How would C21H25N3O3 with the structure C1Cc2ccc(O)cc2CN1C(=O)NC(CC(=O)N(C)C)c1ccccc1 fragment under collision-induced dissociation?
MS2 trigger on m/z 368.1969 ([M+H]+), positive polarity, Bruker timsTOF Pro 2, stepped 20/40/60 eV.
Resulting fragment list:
<pre>
150.092 1.00 "C9H12NO+"
72.045 0.58 "C3H6NO+"
176.071 0.51 "C10H10NO2+"
176.108 0.44 "C11H14NO+"
323.140 0.34 "C19H19N2O3+"
281.129 0.27 "C17H17N2O2+"
219.113 0.23 "C12H15N2O2+"
121.065 0.21 "C8H9O+"
158.061 0.21 "C10H8NO+"
105.071 0.13 "C8H9+"
133.065 0.12 "C9H9O+"
130.066 0.07 "C9H8N+"
103.055 0.06 "C8H7+"
368.197 0.05 "C21H26N3O3+"
131.050 0.04 "C9H7O+"
161.048 0.04 "C9H7NO2+"
134.097 0.04 "C9H12N+"
77.039 0.02 "C6H5+"
</pre>
Collision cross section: 195.5
